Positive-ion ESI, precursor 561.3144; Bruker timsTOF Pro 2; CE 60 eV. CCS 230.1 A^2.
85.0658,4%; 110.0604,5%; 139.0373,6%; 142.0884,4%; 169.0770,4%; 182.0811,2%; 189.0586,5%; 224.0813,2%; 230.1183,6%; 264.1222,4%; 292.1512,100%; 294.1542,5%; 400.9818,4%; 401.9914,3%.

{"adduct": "[2M+Na]+", "neutral_mass": "269.1627", "formula": "C14H23NO4", "fragments": "292.1512 C14H23NNaO4+, 139.0373 C5H8NaO3+, 110.0604 C6H8NO+", "smiles": "C1CC(COC)(C(=O)O)CN1C(=O)C1(C)CCCC1"}
